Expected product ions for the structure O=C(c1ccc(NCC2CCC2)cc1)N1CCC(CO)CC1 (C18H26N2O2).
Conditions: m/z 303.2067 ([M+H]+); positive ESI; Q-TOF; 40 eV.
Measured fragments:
picco 81.0702 int. 3 C6H9+, picco 92.0502 int. 8 C6H6N+, picco 120.0453 int. 27 C7H6NO+, picco 160.0767 int. 17 C10H10NO+, picco 188.1080 int. 100 C12H14NO+
CCS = 183.2
